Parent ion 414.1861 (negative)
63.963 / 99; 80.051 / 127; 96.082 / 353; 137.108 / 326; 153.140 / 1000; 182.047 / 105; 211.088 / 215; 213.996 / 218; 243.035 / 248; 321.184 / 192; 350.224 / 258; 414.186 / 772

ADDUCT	[M-H]-
CANDIDATE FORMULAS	C22H29N3O3S (+1.0 ppm), C16H32Cl2FN5O2 (+4.0 ppm), C17H35FNO5PS (-5.7 ppm), C14H27F6N3O4 (+6.7 ppm), C17H27F2N7OS (-7.7 ppm); 102 CHNOPSFCl formulas within 10 ppm
FORMULA	C22H29N3O3S
PRECURSOR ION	C22H28N3O3S-
FRAGMENTS	153.140 C9H17N2-, 137.108 C8H13N2-, 96.082 C6H10N-
SMILES	CCN1C(=O)c2cccc3c(S(=O)(=O)NC4CC(C)(C)NC(C)(C)C4)ccc1c23
INSTRUMENT	Bruker timsTOF Pro 2
COLLISION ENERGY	40 eV
CCS	202.5
